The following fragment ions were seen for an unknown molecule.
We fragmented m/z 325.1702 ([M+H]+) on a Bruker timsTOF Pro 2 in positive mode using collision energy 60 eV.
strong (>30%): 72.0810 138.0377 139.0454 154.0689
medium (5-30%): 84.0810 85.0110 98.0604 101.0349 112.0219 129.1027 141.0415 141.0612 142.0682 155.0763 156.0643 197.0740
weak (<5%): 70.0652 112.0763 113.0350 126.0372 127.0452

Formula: C15H24N4O2S
Smiles: CC(C)c1nc(CCNC(=O)NCC(=O)N2CCCC2)cs1
